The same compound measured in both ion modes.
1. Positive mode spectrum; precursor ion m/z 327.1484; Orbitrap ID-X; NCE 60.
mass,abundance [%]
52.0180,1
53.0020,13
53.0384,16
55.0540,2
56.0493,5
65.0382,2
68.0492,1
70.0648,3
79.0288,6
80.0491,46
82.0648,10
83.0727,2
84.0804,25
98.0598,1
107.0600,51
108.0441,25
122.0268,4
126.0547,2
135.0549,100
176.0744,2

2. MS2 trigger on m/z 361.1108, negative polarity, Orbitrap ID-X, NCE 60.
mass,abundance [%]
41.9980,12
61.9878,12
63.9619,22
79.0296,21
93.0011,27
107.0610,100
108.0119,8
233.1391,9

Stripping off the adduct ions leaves 326.1411 from 327.1484 as [M+H]+; 326.1414 from 361.1108 as [M+Cl]-.
1. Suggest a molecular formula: C14H22N4O3S
2. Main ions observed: from the [M+H]+ precursor, 135.0549 C7H7N2O+; 108.0441 C6H6NO+; 107.0600 C6H7N2+; 84.0804 C5H10N+; 80.0491 C5H6N+
3. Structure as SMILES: N(C(=O)c1cncnc1CC)C1CCN(S(=O)(=O)CC)CC1
